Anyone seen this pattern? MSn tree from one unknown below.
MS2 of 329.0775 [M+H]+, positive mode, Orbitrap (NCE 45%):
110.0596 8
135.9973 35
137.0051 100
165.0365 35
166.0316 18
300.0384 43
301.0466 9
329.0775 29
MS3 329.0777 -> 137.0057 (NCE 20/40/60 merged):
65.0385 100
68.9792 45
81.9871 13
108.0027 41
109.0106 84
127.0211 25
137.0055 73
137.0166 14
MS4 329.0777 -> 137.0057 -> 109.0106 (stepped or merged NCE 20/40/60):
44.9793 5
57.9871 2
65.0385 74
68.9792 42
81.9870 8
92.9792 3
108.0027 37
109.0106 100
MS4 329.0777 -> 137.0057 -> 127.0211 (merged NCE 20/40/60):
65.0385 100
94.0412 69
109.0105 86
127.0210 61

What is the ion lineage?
C17H17N2OS2+ -(C10H12N2S)-> C7H5OS+ -(CO)-> C6H5S+
FORMULA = C17H16N2OS2
SMILES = CCSc1cccc(C(=O)Nc2ccc3nc(C)sc3c2)c1
